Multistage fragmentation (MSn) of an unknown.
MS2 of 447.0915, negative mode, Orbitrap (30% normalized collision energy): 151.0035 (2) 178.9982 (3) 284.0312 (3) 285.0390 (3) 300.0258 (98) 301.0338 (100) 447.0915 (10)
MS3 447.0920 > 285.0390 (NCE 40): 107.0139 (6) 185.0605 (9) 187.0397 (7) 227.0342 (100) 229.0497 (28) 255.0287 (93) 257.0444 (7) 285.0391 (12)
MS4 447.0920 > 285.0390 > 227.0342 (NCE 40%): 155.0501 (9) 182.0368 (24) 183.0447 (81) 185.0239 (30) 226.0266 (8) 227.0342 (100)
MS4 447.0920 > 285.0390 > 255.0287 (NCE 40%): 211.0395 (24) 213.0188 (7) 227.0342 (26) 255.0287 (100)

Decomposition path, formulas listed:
C21H19O11- -(C6H10O5)-> C15H9O6- -(C2H2O2)-> C13H7O4-
C21H19O11- -(C6H10O5)-> C15H9O6- -(CH2O)-> C14H7O5-
ADDUCT: [M-H]-
FORMULA: C21H20O11
SMILES: CC1OC(Oc2c(-c3ccc(O)c(O)c3)oc3cc(O)cc(O)c3c2=O)C(O)C(O)C1O
NAME: quercitrin
